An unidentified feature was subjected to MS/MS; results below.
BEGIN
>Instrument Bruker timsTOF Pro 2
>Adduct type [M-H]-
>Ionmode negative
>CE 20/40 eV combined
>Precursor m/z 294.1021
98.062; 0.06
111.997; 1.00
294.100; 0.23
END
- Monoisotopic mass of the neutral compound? 295.1088
- Can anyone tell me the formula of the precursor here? C14H17ClN3O2-
- Composition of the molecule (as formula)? C14H18ClN3O2
- Can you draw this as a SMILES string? CC(CNC(=O)c1ccncc1Cl)N1CCCCC1=O
